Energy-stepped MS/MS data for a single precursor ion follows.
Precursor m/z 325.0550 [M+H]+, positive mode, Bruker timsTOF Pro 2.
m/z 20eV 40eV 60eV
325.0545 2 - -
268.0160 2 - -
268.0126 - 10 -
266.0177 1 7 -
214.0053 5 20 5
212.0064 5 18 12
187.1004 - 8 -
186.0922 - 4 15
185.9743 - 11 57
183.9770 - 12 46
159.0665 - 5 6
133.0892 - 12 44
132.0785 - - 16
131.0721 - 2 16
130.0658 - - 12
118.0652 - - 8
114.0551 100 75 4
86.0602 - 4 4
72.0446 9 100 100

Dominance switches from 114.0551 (C5H8NO2+) to 72.0446 (C3H6NO+) across the collision energy range.
Identify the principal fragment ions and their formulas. 212.0064 C9H11BrN+, 186.0922 C12H12NO+, 133.0892 C9H11N+, 132.0785 C9H10N+, 131.0721 C9H9N+, 130.0658 C9H8N+, 114.0551 C5H8NO2+, 72.0446 C3H6NO+
Write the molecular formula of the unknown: C14H17BrN2O2
Annotated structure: c12cc(Br)ccc1N(C(=O)CCNC(C)=O)CCC2
